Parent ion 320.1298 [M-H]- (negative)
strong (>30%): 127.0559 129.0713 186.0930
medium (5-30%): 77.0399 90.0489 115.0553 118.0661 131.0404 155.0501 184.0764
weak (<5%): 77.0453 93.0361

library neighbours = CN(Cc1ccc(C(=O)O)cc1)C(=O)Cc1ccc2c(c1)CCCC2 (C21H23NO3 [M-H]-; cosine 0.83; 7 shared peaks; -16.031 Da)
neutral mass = 321.1365
candidate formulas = C14H25Cl2N3O (-1.2 ppm), C20H19NO3 (+1.8 ppm), C12H20F5NO3 (+2.3 ppm), C10H17F2N7O3 (+3.1 ppm), C13H16FN7O2 (+6.6 ppm); 38 CHNOPSFCl formulas within 10 ppm
formula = C20H19NO3
precursor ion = C20H18NO3-
fragments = 186.0930 C12H12NO-, 129.0713 C10H9-, 127.0559 C10H7-, 115.0553 C9H7-, 77.0399 C6H5-
rdbe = 12
smiles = CN(Cc1ccc(C(=O)O)cc1)C(=O)C1C2Cc3ccccc3C21
instrument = Bruker timsTOF Pro 2
collision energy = 60 eV
ccs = 185.9
